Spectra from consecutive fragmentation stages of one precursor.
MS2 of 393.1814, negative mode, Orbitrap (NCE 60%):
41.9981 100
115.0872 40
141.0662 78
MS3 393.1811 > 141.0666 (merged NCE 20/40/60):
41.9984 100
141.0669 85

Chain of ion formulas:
C18H26ClN6O2- -(C12H17ClN4)-> C6H9N2O2-
{"adduct": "[M+Cl]-", "formula": "C18H26N6O2", "smiles": "CCCc1c(NC(=O)NC(CCC)C(N)=O)cnn1-c1cc(C)ccn1"}
